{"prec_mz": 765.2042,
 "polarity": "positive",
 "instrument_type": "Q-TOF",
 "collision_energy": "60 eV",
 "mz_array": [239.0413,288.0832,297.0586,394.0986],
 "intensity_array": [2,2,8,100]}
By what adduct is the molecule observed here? [2M+Na]+. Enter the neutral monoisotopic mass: 371.1093. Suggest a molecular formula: C16H16F3N3O4. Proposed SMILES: Cc1nc(COc2ccccc2C(=O)N2CCC(O)(C(F)(F)F)C2)no1. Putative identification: 1-{2-[(5-methyl-1,2,4-oxadiazol-3-yl)methoxy]benzoyl}-3-(trifluoromethyl)pyrrolidin-3-ol.
